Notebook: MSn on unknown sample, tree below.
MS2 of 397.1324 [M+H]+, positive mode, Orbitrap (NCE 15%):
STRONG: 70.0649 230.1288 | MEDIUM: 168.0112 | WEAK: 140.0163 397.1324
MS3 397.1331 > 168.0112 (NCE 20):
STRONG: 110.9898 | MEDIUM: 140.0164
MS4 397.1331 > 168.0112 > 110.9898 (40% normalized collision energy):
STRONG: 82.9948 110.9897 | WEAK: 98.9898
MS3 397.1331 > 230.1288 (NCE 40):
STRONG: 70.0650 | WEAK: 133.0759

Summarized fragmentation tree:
C20H21N4O3S+ -(C13H15N3O)-> C7H6NO2S+ -(C2H3NO)-> C5H3OS+
C20H21N4O3S+ -(C7H5NO2S)-> C13H16N3O+
formula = C20H20N4O3S
smiles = Cc1cccc(-c2noc(C3CCCN3C(=O)CNC(=O)c3cccs3)n2)c1
name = N-(2-{2-[3-(3-METHYLPHENYL)-1,2,4-OXADIAZOL-5-YL]PYRROLIDIN-1-YL}-2-OXOETHYL)THIOPHENE-2-CARBOXAMIDE
